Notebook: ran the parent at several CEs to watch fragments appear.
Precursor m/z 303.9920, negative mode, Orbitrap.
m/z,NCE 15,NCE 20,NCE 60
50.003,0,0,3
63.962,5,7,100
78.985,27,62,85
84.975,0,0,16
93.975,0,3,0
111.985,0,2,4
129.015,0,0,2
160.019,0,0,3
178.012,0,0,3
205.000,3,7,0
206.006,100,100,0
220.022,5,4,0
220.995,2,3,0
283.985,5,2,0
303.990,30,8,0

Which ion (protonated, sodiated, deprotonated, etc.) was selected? [M-H]-. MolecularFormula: C11H9F2NO3S2. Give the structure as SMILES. CS(=O)(=O)Nc1sccc1Oc1ccc(F)cc1F.
